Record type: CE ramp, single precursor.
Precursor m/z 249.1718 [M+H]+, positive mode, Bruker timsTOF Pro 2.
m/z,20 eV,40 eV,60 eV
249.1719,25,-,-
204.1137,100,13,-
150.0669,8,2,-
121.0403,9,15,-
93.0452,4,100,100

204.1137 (C11H14N3O+) is most intense at low collision energy but is overtaken by 93.0452 (C5H5N2+) at high collision energy.
fragments: 204.1137 C11H14N3O+; 121.0403 C6H5N2O+; 93.0452 C5H5N2+
formula: C13H20N4O
smiles: CN(C)C1CCCN(C(=O)c2cccc(N)n2)C1
name: 6-[3-(dimethylamino)piperidine-1-carbonyl]pyridin-2-amine
